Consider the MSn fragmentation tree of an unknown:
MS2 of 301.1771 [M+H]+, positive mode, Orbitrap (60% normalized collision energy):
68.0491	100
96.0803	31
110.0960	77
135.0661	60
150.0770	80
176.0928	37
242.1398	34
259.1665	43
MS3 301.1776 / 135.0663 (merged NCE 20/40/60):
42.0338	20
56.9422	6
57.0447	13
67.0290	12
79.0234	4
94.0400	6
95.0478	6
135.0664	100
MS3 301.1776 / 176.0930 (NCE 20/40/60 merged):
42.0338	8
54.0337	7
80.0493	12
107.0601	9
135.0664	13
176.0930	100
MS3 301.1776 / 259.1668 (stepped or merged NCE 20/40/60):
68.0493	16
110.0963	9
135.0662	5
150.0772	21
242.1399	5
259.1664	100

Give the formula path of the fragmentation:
C15H21N6O+, minus C9H14N2O gives C6H7N4+
C15H21N6O+, minus C7H11NO gives C8H10N5+
C15H21N6O+, minus C2H2O gives C13H19N6+
1. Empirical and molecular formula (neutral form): C15H20N6O
2. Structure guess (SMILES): CC(=O)N1CC2CC(C)N(c3ccc4nnc(C)n4n3)C2C1
